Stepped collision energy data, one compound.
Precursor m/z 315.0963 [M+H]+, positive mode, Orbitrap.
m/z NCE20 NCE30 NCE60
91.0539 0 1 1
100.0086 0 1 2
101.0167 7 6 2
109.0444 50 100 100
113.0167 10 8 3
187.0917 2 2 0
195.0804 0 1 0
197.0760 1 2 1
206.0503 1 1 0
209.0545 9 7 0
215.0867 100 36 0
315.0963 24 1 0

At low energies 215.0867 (C14H12FO+) dominates the spectrum; 109.0444 (C7H6F+) does so at high energies.
formula	C17H15FN2OS
smiles	Fc1ccccc1COc1ccccc1CNc1nccs1
